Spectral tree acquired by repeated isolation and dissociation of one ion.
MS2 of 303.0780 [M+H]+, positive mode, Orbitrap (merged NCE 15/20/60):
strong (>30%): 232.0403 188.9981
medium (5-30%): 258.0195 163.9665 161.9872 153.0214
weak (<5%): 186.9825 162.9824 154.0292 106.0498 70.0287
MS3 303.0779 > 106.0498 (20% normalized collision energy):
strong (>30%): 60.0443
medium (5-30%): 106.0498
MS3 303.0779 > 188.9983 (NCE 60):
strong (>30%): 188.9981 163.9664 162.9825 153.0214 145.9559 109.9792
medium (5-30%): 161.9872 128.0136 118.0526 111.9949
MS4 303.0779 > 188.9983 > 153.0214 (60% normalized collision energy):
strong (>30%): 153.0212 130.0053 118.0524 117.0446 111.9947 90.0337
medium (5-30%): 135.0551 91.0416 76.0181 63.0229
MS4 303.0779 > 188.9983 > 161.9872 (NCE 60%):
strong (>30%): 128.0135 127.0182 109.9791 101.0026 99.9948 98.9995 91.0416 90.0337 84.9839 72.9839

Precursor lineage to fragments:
C12H17Cl2N4O+ -(C5H10N2O)-> C7H7Cl2N2+ -(ClH)-> C7H6ClN2+
C12H17Cl2N4O+ -(C5H10N2O)-> C7H7Cl2N2+ -(CHN)-> C6H6Cl2N+
Q: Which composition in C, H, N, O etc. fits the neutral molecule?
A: C12H16Cl2N4O
Q: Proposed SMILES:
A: CCNC(=O)N1CCN(c2ncc(Cl)cc2Cl)CC1
